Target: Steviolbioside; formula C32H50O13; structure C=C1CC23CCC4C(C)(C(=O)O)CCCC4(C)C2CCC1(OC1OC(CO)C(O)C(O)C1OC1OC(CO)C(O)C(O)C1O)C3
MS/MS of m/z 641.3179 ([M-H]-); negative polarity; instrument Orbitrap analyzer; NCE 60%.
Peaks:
+++ [>30%]: 59.0134 [C2H3O2-], 71.0135 [C3H3O2-], 85.0291 [C4H5O2-], 101.0241 [C4H5O3-], 317.2107 [C20H29O3-], 479.2633 [C26H39O8-]
++ [5-30%]: 55.0185 [C3H3O-], 73.0291 [C3H5O2-], 83.0135 [C4H3O2-], 89.0240 [C3H5O3-], 95.0135 [C5H3O2-], 113.0242 [C5H5O3-], 461.2534 [C26H37O7-]
